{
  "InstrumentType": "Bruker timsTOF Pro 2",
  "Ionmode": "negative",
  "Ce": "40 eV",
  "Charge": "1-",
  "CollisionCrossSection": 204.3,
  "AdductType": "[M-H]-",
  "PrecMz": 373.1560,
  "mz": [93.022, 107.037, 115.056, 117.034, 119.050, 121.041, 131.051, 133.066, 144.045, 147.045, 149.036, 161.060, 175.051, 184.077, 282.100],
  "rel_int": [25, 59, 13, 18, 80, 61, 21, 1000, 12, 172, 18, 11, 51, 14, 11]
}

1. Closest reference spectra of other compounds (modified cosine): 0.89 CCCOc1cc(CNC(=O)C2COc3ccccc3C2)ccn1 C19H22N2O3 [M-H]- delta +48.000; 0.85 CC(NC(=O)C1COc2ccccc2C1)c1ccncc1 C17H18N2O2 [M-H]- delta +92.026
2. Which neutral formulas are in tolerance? C23H22N2O3 (+0.6 ppm), C10H27ClN8O3S (+4.7 ppm), C15H33Cl2N2O2P (-6.4 ppm); 90 CHNOPSFCl formulas within 10 ppm
3. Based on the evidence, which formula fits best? C23H22N2O3
4. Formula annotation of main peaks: 147.045 C9H7O2-; 133.066 C9H9O-; 121.041 C6H5N2O-; 119.050 C8H7O-; 107.037 C6H5NO-
5. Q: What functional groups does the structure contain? amide, benzene ring, pyridine
6. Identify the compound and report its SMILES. O=C(NCc1ccnc(OCc2ccccc2)c1)C1COc2ccccc2C1
